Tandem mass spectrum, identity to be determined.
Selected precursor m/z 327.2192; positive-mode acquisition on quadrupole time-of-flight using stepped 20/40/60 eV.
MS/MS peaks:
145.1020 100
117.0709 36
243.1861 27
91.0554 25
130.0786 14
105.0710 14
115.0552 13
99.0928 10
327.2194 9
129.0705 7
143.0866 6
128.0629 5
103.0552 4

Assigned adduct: [M+H]+. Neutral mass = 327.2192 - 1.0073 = 326.2119 Da.
Formula: C19H26N4O, +3.9 ppm, RDBE 9 (one of 19 candidates at 10 ppm).
Here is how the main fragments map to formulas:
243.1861 C16H23N2+, loss of C3H4N2O
145.1020 C11H13+, loss of C8H14N4O
130.0786 C10H10+, loss of C9H17N4O
129.0705 C10H9+, loss of C9H18N4O
117.0709 C9H9+, loss of C10H18N4O
115.0552 C9H7+, loss of C10H20N4O
105.0710 C8H9+, loss of C11H18N4O
99.0928 C5H11N2+, loss of C14H16N2O
91.0554 C7H7+, loss of C12H20N4O; benzyl/tropylium
Thus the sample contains rac-1-methyl-2-(3-methyl-1,2,4-oxadiazol-5-yl)-4-{[(1R,2S)-1-methyl-2-phenylcyclopropyl]methyl}piperazine (C19H26N4O), drawn as Cc1noc(C2CN(CC3(C)CC3c3ccccc3)CCN2C)n1.
